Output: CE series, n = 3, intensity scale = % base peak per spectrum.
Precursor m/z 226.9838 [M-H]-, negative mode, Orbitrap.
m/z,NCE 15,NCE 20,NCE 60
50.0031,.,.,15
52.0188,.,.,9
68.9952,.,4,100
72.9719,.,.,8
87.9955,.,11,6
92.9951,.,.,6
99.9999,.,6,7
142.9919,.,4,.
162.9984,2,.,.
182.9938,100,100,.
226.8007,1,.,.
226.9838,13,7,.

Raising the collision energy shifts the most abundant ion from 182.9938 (C5H3ClF3N2-) to 68.9952 (CF3-).
- Suggest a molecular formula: C6H4ClF3N2O2
- Identify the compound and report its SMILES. Cn1nc(C(=O)O)c(Cl)c1C(F)(F)F
